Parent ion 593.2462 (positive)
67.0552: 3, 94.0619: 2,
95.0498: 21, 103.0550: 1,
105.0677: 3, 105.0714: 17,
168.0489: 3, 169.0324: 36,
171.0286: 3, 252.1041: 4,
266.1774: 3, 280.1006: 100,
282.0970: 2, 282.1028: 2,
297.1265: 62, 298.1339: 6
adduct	[2M+H]+
neutral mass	296.1195
formula	C14H20N2O3S
smiles	CCc1ccc(S(=O)(=O)NC2CCCC2C(N)=O)cc1
instrument	Bruker timsTOF Pro 2
collision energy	20/40/60 eV combined
ccs	235.9
